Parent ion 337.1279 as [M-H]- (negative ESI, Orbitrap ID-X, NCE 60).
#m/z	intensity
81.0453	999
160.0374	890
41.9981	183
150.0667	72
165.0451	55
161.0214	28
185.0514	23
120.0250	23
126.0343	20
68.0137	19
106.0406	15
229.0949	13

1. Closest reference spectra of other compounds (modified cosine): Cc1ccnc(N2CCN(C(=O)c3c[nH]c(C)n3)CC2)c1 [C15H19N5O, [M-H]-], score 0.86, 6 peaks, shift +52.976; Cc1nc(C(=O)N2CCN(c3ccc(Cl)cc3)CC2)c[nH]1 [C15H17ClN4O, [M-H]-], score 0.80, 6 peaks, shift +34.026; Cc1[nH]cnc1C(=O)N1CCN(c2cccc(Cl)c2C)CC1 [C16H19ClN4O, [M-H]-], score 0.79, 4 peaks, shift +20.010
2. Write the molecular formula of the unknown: C16H17F3N4O
3. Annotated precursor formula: C16H16F3N4O-
4. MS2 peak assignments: 160.0374 C7H5F3N-; 81.0453 C4H5N2-; 41.9981 CNO-
5. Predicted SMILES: Cc1ncc(C(=O)N2CCN(c3cccc(C(F)(F)F)c3)CC2)[nH]1
